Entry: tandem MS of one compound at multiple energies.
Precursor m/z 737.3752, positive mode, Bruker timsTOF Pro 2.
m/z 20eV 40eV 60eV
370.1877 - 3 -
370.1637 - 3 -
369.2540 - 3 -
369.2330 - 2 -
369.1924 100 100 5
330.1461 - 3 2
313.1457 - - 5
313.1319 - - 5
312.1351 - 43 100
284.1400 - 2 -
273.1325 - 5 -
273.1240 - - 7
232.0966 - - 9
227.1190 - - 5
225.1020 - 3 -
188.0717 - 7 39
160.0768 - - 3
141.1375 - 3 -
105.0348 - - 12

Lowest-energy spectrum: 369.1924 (C20H25N4O3+) on top. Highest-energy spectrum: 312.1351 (C17H18N3O3+) on top.
{"adduct": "[2M+H]+", "fragments": "369.1924 C20H25N4O3+; 312.1351 C17H18N3O3+; 188.0717 C11H10NO2+; 105.0348 C7H5O+", "formula": "C20H24N4O3", "smiles": "c1(C(=O)NC2CC2)ccc(C(=O)N2CCOC(c3cnn(CC)c3)C2)cc1"}
